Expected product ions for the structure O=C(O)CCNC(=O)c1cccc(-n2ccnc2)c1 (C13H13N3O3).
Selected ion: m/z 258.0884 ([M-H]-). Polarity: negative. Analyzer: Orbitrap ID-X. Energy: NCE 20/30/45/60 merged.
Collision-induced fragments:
s [above 30% of base peak]: 186.067 [C10H8N3O-] 258.087 41.998 [CNO-]
m [5-30%]: 67.030 [C3H3N2-]
w [below 5%]: 71.013 [C3H3O2-]
